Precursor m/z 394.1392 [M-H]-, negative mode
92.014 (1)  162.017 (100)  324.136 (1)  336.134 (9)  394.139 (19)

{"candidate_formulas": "C19H20F3N3O3 (+2.0 ppm), C12H28F2N3O5PS (+2.4 ppm), C10H28ClFN7O2PS (+7.4 ppm), C12H25F3N3O6P (+8.0 ppm), C17H28ClFNO4P (+9.2 ppm); 128 CHNOPSFCl formulas within 10 ppm", "formula": "C19H20F3N3O3", "fragments": "336.134 C19H18N3O3-; 162.017 C6H3F3NO-", "groups": "amide, benzene ring, pyridine, trifluoromethyl", "smiles": "CCN(CC)C(=O)c1ccc(NC(=O)COc2cccc(C(F)(F)F)n2)cc1", "instrument": "Bruker timsTOF Pro 2", "collision_energy": "20/40/60 eV combined", "ccs": "200.4"}
